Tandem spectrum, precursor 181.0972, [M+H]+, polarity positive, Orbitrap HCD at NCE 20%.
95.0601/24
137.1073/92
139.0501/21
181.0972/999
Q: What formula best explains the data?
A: C9H12N2O2
Q: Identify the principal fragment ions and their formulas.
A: 137.1073 C8H13N2+
Q: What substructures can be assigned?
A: carboxylic acid, pyrazole
Q: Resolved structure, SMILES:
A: Cn1nc2c(c1C(=O)O)CCCC2
